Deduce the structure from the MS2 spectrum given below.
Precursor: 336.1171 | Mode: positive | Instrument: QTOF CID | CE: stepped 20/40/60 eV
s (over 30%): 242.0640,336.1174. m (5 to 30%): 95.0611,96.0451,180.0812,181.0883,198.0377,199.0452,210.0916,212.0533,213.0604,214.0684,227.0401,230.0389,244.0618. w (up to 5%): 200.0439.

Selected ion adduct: [M+H]+
Candidate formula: C19H17N3OS
Candidate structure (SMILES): Cc1ccc(Sc2ncccc2C(=O)Nc2ccncc2)cc1C
Proposed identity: 2-[(3,4-dimethylphenyl)sulfanyl]-N-(pyridin-4-yl)pyridine-3-carboxamide
